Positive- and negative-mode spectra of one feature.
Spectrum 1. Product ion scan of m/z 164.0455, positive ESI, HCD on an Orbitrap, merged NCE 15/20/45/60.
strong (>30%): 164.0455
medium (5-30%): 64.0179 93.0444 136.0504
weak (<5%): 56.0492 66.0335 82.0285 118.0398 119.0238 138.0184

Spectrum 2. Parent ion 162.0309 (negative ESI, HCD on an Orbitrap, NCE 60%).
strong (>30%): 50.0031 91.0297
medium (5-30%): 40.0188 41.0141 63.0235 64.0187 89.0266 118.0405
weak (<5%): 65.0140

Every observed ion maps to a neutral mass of 163.0382 from 164.0455 as [M+H]+; 163.0382 from 162.0309 as [M-H]-.
{"formula": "C7H5N3O2", "fragments": "from the [M+H]+ precursor, 136.0504 C6H6N3O+; 118.0398 C6H4N3+", "smiles": "O=C(O)c1ccc2nncn2c1"}
